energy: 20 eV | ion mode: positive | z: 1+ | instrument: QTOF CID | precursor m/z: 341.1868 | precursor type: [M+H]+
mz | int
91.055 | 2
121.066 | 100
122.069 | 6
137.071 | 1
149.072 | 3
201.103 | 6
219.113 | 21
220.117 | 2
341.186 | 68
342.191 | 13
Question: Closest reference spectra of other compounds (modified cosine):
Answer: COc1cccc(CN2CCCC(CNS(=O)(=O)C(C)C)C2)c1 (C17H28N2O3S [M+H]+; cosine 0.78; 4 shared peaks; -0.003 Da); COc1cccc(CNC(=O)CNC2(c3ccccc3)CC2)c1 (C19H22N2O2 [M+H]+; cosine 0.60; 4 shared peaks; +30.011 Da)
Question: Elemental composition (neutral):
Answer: C20H24N2O3
Question: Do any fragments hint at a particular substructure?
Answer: 91.055 = benzyl/tropylium
Question: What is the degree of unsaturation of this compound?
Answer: 10
Question: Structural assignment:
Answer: COc1cccc(CN(CC2CCCO2)C(=O)c2ccc(C)cn2)c1
